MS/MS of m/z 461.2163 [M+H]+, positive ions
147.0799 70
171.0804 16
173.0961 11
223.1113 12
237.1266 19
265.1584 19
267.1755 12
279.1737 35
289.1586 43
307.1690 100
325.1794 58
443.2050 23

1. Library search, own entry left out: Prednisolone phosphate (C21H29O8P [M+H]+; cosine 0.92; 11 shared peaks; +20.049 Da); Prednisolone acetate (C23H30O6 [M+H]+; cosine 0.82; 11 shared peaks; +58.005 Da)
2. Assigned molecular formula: C25H32O8
3. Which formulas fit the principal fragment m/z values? 325.1794 C21H25O3+; 307.1690 C21H23O2+; 147.0799 C10H11O+
4. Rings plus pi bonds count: 10
5. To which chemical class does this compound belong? Steroids and steroid derivatives / Pregnane steroids
6. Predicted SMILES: O(CC(=O)C1(O)CCC2C3CCC4=CC(=O)C=CC4(C)C3C(O)CC21C)C(=O)CCC(=O)O
7. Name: Prednisolone hemisuccinate
8. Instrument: Orbitrap ID-X
9. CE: 15% (normalized)
